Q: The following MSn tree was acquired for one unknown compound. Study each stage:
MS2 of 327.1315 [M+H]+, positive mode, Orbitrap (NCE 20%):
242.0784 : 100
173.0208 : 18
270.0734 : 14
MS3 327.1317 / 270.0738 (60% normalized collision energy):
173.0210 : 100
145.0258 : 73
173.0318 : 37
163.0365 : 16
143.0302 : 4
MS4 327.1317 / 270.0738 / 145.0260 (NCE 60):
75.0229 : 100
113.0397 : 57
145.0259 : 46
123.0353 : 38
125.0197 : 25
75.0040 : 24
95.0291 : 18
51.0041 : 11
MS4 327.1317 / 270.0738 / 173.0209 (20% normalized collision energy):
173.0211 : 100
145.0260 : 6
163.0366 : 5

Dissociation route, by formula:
C16H18F3N2O2+, minus C3H7N gives C13H11F3NO2+, minus C6H7NO2 gives C7H4F3+
C16H18F3N2O2+, minus C3H7N gives C13H11F3NO2+, minus C5H7NO gives C8H4F3O+
1. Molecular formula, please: C16H17F3N2O2
2. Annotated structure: O=C(NC1CC1)C1CCCN1C(=O)c1cccc(C(F)(F)F)c1
